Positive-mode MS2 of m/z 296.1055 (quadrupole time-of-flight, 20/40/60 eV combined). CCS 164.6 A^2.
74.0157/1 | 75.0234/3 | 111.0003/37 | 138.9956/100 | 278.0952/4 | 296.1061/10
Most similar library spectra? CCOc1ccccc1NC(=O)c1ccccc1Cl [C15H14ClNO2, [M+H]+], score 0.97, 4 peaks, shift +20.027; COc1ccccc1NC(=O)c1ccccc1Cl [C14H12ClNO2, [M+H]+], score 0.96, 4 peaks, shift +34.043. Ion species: [M+H]+. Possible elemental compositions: C15H18ClNO3 (+2.4 ppm), C10H18ClF4NO2 (+6.8 ppm), C9H16F2N5O2P (-9.3 ppm); 36 CHNOPSFCl formulas within 10 ppm. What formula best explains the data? C15H18ClNO3. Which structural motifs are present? carboxylic acid, amide, benzene ring, piperidine, aryl chloride. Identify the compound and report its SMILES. O=C(O)CCC1CCCN(C(=O)c2ccc(Cl)cc2)C1.
